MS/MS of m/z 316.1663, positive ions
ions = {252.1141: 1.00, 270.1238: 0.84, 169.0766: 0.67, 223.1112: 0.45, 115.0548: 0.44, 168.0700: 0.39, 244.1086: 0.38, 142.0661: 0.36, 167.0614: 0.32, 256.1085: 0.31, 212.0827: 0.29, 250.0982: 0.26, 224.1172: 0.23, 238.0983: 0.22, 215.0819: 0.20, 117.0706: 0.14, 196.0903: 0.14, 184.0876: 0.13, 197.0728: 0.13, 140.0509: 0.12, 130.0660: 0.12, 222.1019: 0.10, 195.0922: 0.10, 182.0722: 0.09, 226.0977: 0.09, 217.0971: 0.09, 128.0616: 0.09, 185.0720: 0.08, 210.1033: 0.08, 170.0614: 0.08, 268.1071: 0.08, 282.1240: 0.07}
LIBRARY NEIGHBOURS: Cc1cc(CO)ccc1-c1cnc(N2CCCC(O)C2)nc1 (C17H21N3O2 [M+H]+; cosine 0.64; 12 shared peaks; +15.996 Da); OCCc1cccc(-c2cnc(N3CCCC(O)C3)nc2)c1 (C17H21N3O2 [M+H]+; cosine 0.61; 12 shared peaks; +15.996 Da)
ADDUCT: [M+H]+
FORMULA: C17H21N3O3
FRAGMENTS: 270.1238 C15H16N3O2+; 252.1141 C15H14N3O+; 169.0766 C11H9N2+
SMILES: OCc1ccc(-c2cnc(N3CCCC(O)C3)nc2)cc1CO
INSTRUMENT: Bruker timsTOF Pro 2
COLLISION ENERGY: 60 eV
CCS: 182.7
